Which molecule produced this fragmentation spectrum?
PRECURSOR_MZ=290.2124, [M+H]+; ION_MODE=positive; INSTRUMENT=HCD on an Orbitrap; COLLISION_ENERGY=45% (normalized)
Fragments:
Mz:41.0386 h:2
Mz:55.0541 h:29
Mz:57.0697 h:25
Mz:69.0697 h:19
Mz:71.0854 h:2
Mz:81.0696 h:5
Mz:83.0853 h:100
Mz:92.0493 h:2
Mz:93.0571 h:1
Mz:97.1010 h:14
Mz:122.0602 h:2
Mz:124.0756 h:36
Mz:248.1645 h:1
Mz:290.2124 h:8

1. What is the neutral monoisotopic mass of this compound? 289.2042
2. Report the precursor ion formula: C18H28NO2+
3. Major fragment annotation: 124.0756 C7H10NO+; 83.0853 C6H11+; 55.0541 C4H7+
4. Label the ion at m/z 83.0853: C6H11+
5. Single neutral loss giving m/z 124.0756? C11H18O
6. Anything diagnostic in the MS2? 57.0697 = butyl cation
7. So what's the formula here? C18H27NO2
8. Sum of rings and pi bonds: 6
9. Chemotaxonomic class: Prenol lipids / Monoterpenoids
10. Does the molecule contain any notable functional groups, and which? amide, methoxy, benzene ring
11. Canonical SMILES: COc1ccc(NC(=O)C2CC(C)CCC2C(C)C)cc1
